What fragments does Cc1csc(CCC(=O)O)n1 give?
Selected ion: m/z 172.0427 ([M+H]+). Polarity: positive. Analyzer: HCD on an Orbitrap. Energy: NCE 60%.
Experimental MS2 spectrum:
44.979 [403]
68.049 [222]
72.002 [709]
73.010 [425]
85.010 [119]
112.021 [999] C5H6NS+
113.029 [94] C5H7NS+
126.037 [290] C6H8NS+
